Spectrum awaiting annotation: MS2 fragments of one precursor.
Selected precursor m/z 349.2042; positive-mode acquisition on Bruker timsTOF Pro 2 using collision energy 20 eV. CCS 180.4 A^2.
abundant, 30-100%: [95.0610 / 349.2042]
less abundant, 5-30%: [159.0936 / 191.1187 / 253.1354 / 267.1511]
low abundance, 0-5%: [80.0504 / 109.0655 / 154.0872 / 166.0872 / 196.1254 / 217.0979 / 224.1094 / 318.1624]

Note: [M+H]+ assumed; M = 349.2042 - 1.0073 = 348.1969 Da.
35 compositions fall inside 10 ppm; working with C18H25FN4O2 (+2.2 ppm; RDBE 8).
Taking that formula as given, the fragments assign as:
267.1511 C14H20FN2O2+, loss of C4H6N2
253.1354 C13H18FN2O2+, loss of C5H8N2
196.1254 C10H15FN3+, loss of C8H11NO2
159.0936 C7H12FN2O+, loss of C11H14N2O
Fragments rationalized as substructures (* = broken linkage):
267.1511 *CN1CC(F)CC1CN(C)C(=O)c1ccc(CC)o1
253.1354 *N1CC(F)CC1CN(C)C(=O)c1ccc(CC)o1
196.1254 *CC1CC(F)CN1Cc1cnn(C)c1
159.0936 *C(=O)N(C)CC1CC(F)CN1*
Everything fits CCc1ccc(C(=O)N(C)CC2CC(F)CN2Cc2cnn(C)c2)o1, a C18H25FN4O2 molecule.
